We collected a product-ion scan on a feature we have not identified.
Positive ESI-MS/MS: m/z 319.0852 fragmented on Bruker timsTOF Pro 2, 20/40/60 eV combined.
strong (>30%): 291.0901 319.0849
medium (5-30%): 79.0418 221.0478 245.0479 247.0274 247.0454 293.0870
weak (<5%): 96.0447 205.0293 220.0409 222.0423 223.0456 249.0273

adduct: [M+H]+
fragments: 291.0901 C15H16ClN2O2+; 247.0274 C12H8ClN2O2+; 245.0479 C13H10ClN2O+; 221.0478 C11H10ClN2O+; 79.0418 C5H5N+
neutral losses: CO (carbon monoxide) to 291.0901; C3H6O2 (C3H6O2 (methyl acetate or propionic acid)) to 245.0479
formula: C16H15ClN2O3
groups: amide, benzene ring, pyridine, aryl chloride
smiles: O=C(Nc1ccc(Oc2ccncc2)c(Cl)c1)C1CCCO1
